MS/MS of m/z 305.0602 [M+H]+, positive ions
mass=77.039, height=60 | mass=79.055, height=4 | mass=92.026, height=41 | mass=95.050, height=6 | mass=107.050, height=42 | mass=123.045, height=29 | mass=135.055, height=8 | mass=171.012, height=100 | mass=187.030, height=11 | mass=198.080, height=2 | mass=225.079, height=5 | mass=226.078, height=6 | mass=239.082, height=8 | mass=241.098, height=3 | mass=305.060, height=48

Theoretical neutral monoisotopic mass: 304.0518. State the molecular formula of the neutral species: C14H12N2O4S. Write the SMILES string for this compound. COc1ccc(S(=O)(=O)Nc2noc3ccccc23)cc1. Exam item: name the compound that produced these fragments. N-(1,2-benzoxazol-3-yl)-4-methoxybenzene-1-sulfonamide. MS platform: Bruker timsTOF Pro 2. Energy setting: stepped 20/40/60 eV.
